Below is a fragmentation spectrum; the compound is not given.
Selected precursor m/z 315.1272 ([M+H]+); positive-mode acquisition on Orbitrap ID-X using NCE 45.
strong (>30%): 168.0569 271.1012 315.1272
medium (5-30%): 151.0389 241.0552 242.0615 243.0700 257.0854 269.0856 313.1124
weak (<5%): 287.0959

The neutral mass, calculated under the [M+H]+ assumption, is 315.1272 - 1.0073 = 314.1199 Da.
Accurate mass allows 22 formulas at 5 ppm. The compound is C16H18N4OS (-0.7 ppm, 10 rings plus double bonds).
Key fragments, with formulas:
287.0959 C14H15N4OS+, loss of ethylene (C2H4)
271.1012 C14H15N4S+, loss of C2H4O
269.0856 C14H13N4S+, loss of C2H6O
257.0854 C13H13N4S+, loss of C3H6O
243.0700 C12H11N4S+, loss of C4H8O
241.0552 C12H9N4S+, loss of C4H10O
Identified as N#Cc1sc2nc(N3CCOCC3)c3c(c2c1N)CCCC3 (molecular formula C16H18N4OS).
